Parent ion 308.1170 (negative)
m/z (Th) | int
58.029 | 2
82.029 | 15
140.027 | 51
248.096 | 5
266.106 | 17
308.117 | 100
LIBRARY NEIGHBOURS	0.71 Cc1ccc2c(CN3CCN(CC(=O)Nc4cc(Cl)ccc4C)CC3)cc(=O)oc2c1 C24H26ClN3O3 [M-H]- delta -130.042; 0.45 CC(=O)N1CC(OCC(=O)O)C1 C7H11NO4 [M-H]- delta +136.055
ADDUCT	[M-H]-
FORMULA	C15H20ClN3O2
PRECURSOR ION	C15H19ClN3O2-
NAME	2-(4-acetylpiperazin-1-yl)-N-(5-chloro-2-methylphenyl)acetamide
SMILES	CC(=O)N1CCN(CC(=O)Nc2cc(Cl)ccc2C)CC1
INSTRUMENT	Orbitrap ID-X, MSn scans merged into one pseudo-MS2
COLLISION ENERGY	NCE 20/40/45/60 merged
